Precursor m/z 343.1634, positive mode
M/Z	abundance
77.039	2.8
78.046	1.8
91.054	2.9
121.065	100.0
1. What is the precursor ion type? [M+H]+
2. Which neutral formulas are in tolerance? C17H21F3N2O2 (+1.8 ppm), C11H23FN4O7 (+3.1 ppm), C17H24F2N2OS (-4.7 ppm), C13H28Cl2N4O2 (-8.2 ppm); 55 CHNOPSFCl formulas within 10 ppm
3. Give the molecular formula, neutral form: C17H21F3N2O2
4. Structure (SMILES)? COc1ccc(CN(C(=O)C2CNCC2C(F)(F)F)C2CC2)cc1
5. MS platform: Bruker timsTOF Pro 2
6. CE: 40 eV
7. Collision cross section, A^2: 177.4
